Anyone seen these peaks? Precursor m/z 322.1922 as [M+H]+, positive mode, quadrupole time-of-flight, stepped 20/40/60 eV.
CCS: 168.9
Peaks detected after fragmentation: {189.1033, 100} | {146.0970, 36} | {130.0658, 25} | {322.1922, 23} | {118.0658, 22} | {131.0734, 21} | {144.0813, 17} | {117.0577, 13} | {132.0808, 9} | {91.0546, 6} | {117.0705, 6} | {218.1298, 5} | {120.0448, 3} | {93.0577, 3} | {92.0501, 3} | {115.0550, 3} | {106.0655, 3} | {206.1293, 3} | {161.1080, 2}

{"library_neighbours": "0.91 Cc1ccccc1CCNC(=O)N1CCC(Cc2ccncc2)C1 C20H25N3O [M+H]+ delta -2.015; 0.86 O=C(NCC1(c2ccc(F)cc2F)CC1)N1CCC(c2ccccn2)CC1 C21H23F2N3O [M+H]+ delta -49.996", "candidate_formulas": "C12H25ClFN7 (+1.6 ppm), C20H23N3O (+2.5 ppm), C18H28NO2P (-2.6 ppm), C14H25F2N3O3 (-4.6 ppm), C15H29FNO3P (-6.2 ppm); 17 CHNOPSFCl formulas within 10 ppm", "formula": "C20H23N3O", "fragments": "189.1033 C11H13N2O+, 146.0970 C10H12N+, 131.0734 C9H9N+, 130.0658 C9H8N+, 118.0658 C8H8N+", "diagnostic_ions": "91.0546 = benzyl/tropylium", "smiles": "O=C(NC1CC1c1ccccc1)N1CCC(Cc2ccncc2)C1"}
